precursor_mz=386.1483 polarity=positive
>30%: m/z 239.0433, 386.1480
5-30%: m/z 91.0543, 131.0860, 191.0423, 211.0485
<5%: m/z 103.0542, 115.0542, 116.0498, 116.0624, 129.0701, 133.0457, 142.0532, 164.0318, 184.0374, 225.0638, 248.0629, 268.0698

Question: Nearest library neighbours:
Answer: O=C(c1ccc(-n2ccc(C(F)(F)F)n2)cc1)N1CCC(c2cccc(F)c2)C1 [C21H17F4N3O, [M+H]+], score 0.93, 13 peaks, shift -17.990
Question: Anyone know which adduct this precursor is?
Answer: [M+H]+
Question: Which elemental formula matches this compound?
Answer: C21H18F3N3O
Question: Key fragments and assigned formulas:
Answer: 239.0433 C11H6F3N2O+, 211.0485 C10H6F3N2+, 91.0543 C7H7+
Question: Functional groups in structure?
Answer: amide, benzene ring, pyrrolidine, pyrazole, trifluoromethyl
Question: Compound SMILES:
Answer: c1cccc(C2CCN(C(=O)c3ccc(-n4ccc(C(F)(F)F)n4)cc3)C2)c1
Question: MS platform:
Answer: Bruker timsTOF Pro 2
Question: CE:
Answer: stepped 20/40/60 eV
Question: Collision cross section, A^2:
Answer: 197.8
